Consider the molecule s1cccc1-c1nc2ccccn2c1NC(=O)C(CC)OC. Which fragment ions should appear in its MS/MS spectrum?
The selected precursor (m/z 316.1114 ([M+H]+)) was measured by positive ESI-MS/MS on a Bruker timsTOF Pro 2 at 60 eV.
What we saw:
     Ion m/z       Height        label
      78.034        100.0       C5H4N+
     105.045         21.7
     122.006         10.6
     168.068          9.2
     187.033         28.0
     189.049         16.1
     199.033          9.1    C11H7N2S+
     200.041         77.9    C11H8N2S+
     208.087         17.5
     226.045         13.0    C12H8N3S+
Ion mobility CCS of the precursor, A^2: 171.1
